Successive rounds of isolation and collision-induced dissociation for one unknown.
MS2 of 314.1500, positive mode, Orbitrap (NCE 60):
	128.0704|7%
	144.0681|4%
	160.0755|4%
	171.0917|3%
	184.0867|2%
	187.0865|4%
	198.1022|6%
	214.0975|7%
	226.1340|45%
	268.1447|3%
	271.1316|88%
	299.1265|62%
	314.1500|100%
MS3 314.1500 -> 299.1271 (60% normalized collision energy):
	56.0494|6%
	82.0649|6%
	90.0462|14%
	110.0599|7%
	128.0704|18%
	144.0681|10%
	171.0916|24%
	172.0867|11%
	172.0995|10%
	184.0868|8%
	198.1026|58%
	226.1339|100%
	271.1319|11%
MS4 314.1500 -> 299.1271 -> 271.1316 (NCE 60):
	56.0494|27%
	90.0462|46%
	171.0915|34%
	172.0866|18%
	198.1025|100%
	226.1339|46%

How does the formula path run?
C17H20N3O3+ -(CH3)-> C16H17N3O3+ -(CO)-> C15H17N3O2+
Adduct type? [M+H]+
Molecular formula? C17H19N3O3
Best-matching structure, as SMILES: COc1ccc(-c2cc(N3CCCC(C(=O)O)C3)ncn2)cc1
